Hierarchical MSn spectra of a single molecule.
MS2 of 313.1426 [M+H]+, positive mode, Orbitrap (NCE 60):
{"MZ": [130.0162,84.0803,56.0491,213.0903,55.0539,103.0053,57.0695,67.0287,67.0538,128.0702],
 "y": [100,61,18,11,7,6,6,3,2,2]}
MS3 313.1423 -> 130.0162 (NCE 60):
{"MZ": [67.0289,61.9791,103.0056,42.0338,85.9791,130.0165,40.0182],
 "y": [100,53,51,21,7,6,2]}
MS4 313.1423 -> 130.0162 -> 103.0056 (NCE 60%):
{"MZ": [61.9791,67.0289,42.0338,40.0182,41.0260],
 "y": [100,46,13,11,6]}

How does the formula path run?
C14H22ClN4O2+ -(C10H17NO2)-> C4H5ClN3+ -(CHN)-> C3H4ClN2+
Which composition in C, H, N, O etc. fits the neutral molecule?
C14H21ClN4O2
Structure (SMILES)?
CC(C)(C)OC(=O)N1CCC(Nc2cc(Cl)ncn2)CC1
